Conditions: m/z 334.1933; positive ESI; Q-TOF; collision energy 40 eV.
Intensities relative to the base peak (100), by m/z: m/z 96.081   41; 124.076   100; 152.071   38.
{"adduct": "[M+H]+", "formula": "C18H24FN3O2", "name": "N-[2-(dimethylamino)-2-(3-fluorophenyl)ethyl]-4-methyl-2-propyl-1,3-oxazole-5-carboxamide", "smiles": "CCCc1nc(C)c(C(=O)NCC(c2cccc(F)c2)N(C)C)o1"}
